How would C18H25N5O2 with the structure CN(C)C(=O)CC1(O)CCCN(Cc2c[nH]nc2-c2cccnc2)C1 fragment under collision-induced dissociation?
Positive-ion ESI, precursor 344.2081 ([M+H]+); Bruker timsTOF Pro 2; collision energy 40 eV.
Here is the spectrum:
strong (>30%): 96.081 [C6H10N+] 158.072 [C9H8N3+] 169.134 [C9H17N2O+]
medium (5-30%): 124.076 [C7H10NO+] 130.065 131.062 [C8H7N2+] 140.108 [C8H14NO+] 187.145 [C9H19N2O2+]
